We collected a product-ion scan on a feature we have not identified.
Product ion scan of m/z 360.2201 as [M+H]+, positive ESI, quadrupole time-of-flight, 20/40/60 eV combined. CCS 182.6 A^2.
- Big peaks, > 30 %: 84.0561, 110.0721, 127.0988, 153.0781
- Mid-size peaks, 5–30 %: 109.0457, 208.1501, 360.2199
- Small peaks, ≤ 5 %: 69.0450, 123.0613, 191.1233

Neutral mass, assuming [M+H]+: 360.2201 - 1.0073 = 359.2128 Da.
Formula: C19H26FN5O, +1.9 ppm, RDBE 9 (one of 29 candidates at 10 ppm).
Fragment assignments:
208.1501 C13H19FN+, loss of C6H8N4O
153.0781 C6H9N4O+, loss of C13H18FN
127.0988 C5H11N4+, loss of C14H16FNO
109.0457 C7H6F+, loss of C12H21N5O; fluorobenzyl
84.0561 C3H6N3+, loss of C16H21FN2O
Result: 1-{[1-(3-fluorophenyl)cyclohexyl]methyl}-3-[1-(4-methyl-4H-1,2,4-triazol-3-yl)ethyl]urea | C19H26FN5O | CC(NC(=O)NCC1(c2cccc(F)c2)CCCCC1)c1nncn1C
